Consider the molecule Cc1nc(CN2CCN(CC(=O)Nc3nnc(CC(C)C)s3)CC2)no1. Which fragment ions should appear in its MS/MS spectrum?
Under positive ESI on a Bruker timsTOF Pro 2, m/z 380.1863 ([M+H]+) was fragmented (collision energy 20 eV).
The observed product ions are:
x:380.187; rel_int:100; ion:C16H26N7O2S+ / x:195.125; rel_int:71; ion:C9H15N4O+ / x:296.155; rel_int:19; ion:C13H22N5OS+ / x:111.093; rel_int:4; ion:C6H11N2+ / x:223.120; rel_int:4; ion:C10H15N4O2+
Ion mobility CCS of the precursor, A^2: 201.2
